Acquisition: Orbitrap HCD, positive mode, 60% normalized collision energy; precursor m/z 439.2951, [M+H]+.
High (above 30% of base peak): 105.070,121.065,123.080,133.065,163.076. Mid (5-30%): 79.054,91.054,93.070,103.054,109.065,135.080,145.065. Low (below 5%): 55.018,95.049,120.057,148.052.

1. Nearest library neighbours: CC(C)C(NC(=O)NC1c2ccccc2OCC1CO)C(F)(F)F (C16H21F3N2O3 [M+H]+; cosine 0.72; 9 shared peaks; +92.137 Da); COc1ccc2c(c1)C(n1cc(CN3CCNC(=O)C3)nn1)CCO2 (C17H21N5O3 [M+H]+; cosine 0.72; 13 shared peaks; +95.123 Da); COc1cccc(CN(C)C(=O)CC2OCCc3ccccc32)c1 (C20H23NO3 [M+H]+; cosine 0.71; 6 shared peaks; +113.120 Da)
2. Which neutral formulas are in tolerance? C24H42ClF3O (+0.4 ppm), C27H38N2O3 (-1.0 ppm), C21H39N6O2P (+1.4 ppm), C24H39FN2O4 (-3.6 ppm); 25 CHNOPSFCl formulas within 5 ppm
3. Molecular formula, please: C27H38N2O3
4. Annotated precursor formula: C27H39N2O3+
5. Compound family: Benzene and substituted derivatives / Benzoic acids and derivatives
6. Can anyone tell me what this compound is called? Veledimex
7. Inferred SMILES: CCCC(N(NC(=O)c1cccc(OC)c1CC)C(=O)c1cc(C)cc(C)c1)C(C)(C)C
